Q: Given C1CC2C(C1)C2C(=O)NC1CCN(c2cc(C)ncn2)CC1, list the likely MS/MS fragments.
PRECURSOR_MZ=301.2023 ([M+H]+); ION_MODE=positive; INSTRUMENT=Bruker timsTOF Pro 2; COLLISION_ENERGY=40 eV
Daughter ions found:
77.039, 3 = C6H5+ | 79.055, 16 = C6H7+ | 81.070, 42 = C6H9+ | 95.061, 3 = C5H7N2+ | 109.065, 87 = C7H9O+ | 122.072, 54 = C6H8N3+ | 136.087, 3 = C7H10N3+ | 148.087, 6 = C8H10N3+ | 176.119, 44 = C10H14N3+ | 192.139, 5 = C12H18NO+ | 193.145, 100 = C10H17N4+ | 219.125, 6 = C11H15N4O+ | 301.204, 14 = C17H25N4O+
CCS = 183.2
